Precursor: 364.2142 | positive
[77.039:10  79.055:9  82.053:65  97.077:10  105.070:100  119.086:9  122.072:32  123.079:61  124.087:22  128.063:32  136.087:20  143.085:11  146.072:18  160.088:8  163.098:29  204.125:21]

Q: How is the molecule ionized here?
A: [M+H]+
Q: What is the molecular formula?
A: C21H25N5O
Q: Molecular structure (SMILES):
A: Cc1ccc(CCCC(=O)Nc2cc(C)nn2-c2cc(C)nc(C)n2)cc1
Q: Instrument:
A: Bruker timsTOF Pro 2
Q: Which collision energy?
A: 60 eV
Q: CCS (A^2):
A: 187.3
